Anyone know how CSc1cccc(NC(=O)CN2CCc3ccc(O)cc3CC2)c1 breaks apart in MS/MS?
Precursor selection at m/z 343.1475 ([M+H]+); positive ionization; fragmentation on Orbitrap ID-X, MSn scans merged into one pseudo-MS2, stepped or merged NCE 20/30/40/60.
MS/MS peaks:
strong (>30%): 176.1071 [C11H14NO+]
medium (5-30%): 343.1477 [C19H23N2O2S+] 161.0836 [C10H11NO+] 147.0804 [C10H11O+] 132.0570 [C9H8O+] 119.0856 [C9H11+] 107.0492 [C7H7O+] 91.0542 [C7H7+]
weak (<5%): 160.0758 [C10H10NO+] 146.0601 [C9H8NO+] 145.0649 [C10H9O+] 133.0648 [C9H9O+] 131.0492 [C9H7O+] 128.0621 [C10H8+] 117.0699 [C9H9+] 105.0699 [C8H9+] 95.0491 [C6H7O+] 79.0542 [C6H7+] 65.0385 [C5H5+]
